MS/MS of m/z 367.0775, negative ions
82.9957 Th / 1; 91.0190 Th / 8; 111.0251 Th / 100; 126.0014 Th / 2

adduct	[M+HCOO]-
candidate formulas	C15H13ClF2N4 (-1.2 ppm), C15H15FN2O3S (+1.7 ppm), C14H18Cl2F2N2 (-6.9 ppm); 84 CHNOPSFCl formulas within 10 ppm
formula	C15H15FN2O3S
groups	amide; benzene ring; thiophene; aryl fluoride
smiles	C(N)(=O)c1csc(C(=O)NCC(C)Oc2ccc(F)cc2)c1
name	N2-[2-(4-fluorophenoxy)propyl]thiophene-2,4-dicarboxamide
instrument	Bruker timsTOF Pro 2
collision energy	60 eV
ccs	183.1
